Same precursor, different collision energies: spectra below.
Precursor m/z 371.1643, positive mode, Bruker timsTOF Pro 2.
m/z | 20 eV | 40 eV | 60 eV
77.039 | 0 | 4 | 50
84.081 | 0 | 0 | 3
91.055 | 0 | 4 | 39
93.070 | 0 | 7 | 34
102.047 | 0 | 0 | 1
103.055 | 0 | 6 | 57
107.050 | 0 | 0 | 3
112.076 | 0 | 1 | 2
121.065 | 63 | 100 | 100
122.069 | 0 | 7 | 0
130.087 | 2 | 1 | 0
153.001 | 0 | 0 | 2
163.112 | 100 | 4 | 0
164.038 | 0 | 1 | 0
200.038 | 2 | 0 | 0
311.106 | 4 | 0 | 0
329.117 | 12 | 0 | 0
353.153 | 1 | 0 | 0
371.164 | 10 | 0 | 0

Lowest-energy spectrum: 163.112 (C11H15O+) on top. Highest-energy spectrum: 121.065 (C8H9O+) on top.
Ion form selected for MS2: [M+H]+
What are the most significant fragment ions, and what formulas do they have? 329.117 C14H21N2O5S+; 163.112 C11H15O+; 121.065 C8H9O+; 103.055 C8H7+; 93.070 C7H9+; 91.055 C7H7+; 77.039 C6H5+
Predicted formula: C17H26N2O5S
Structural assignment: CC(C)Oc1ccc(CCNS(=O)(=O)N2CCC(C(=O)O)CC2)cc1
